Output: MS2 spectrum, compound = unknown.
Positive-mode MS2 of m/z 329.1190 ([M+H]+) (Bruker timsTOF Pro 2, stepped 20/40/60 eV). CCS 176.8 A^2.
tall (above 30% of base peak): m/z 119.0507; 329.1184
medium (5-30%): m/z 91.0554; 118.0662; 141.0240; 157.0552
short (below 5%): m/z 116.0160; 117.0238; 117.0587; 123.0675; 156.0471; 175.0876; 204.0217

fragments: 157.0552 C5H9N4S+; 141.0240 C4H5N4S+; 91.0554 C7H7+
formula: C15H16N6OS
groups: aniline nitrogen; thioether; benzene ring
smiles: C=CCn1c(N)nnc1SCc1noc(-c2ccccc2C)n1
